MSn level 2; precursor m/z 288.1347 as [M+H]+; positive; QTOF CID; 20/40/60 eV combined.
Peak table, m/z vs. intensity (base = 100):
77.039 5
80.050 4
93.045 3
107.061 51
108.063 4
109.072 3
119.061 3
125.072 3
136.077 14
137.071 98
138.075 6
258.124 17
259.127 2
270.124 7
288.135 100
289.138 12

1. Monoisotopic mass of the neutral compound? 287.1270
2. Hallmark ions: 77.039 = phenyl
3. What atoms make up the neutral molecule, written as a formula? C15H17N3O3
4. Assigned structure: COc1ccc(NC(=O)Cn2cc3c(n2)CCOC3)cc1
